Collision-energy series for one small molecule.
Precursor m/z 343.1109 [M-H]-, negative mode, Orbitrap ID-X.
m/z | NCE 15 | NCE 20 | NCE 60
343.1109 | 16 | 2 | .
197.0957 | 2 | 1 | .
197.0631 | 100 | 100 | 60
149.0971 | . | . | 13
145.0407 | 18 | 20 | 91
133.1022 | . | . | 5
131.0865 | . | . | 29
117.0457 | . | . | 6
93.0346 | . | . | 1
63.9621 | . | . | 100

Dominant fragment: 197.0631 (C10H13O2S-) at low energy, 63.9621 (O2S-) at high energy.
Which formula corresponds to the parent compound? C18H20N2O3S
Please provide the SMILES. N1C(=O)CN(S(=O)(=O)c2ccc(C(C)CC)cc2)c2ccccc21
